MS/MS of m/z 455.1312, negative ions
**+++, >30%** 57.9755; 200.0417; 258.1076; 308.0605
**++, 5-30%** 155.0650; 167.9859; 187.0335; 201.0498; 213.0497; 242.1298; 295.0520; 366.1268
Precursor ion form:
[M-H]-
Neutral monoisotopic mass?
456.1387
Candidate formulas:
C23H25ClN4O2S (-0.4 ppm), C14H27ClFN8O2PS (-0.7 ppm), C17H26F2N2O8S (+1.5 ppm); 162 CHNOPSFCl formulas within 5 ppm
Predicted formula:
C23H25ClN4O2S
MS2 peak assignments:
258.1076 C14H16N3S-; 200.0417 C11H8N2S-; 57.9755 CNS-
Notes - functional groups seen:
amide, methoxy, tertiary amine, thioether, benzene ring, piperidine, aryl chloride
Tentative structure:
c1cccc(C2=NC3(CCN(C)CC3)N=C2SCC(=O)Nc2ccc(OC)c(Cl)c2)c1
MS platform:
Orbitrap ID-X
Which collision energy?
NCE 60%
